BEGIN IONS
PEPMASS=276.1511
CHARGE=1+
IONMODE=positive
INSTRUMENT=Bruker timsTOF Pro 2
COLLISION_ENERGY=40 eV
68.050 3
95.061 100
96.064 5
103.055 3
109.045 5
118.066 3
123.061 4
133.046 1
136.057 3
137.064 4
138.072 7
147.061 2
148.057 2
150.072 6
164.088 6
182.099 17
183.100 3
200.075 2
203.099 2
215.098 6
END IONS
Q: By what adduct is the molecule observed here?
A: [M+H]+
Q: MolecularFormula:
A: C15H18FN3O
Q: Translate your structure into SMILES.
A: Cc1c[nH]nc1CN1CCOC(c2ccccc2F)C1
